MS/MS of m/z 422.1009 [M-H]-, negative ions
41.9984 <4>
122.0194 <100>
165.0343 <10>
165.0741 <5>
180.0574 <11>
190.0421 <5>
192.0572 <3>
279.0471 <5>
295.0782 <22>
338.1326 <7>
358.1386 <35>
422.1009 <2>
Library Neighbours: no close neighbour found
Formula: C19H22FN3O3S2
Fragments: 358.1386 C19H21FN3OS-, 338.1326 C19H20N3OS-, 165.0741 C10H13S-, 41.9984 CNO-
Rdbe: 10
Groups: amide, aniline nitrogen, sulfonamide, thioether, benzene ring, aryl fluoride
Smiles: CC(C)Sc1ccc(CC(=O)Nc2cc3c(cc2F)N(C)S(=O)(=O)N3C)cc1
Instrument: Orbitrap ID-X, MSn scans merged into one pseudo-MS2
Collision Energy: stepped or merged NCE 15/20/40/60
